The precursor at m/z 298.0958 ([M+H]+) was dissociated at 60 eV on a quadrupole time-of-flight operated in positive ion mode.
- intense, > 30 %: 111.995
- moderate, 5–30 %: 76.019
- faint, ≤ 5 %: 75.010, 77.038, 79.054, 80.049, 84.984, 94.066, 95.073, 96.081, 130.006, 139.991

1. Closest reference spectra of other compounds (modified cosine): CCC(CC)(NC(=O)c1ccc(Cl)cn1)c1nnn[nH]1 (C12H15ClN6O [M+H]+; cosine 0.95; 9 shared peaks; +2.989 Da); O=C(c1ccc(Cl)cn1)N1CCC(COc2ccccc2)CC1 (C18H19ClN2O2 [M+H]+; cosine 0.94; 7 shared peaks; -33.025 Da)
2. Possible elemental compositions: C12H8FN9 (-0.5 ppm), C13H16ClN3O3 (+1.7 ppm), C8H16FN5O4S (-7.3 ppm), C13H19Cl2F2N (+7.6 ppm); 37 CHNOPSFCl formulas within 10 ppm
3. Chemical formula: C13H16ClN3O3
4. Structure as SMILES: NC(=O)CC1(O)CCCN(C(=O)c2ccc(Cl)cn2)C1
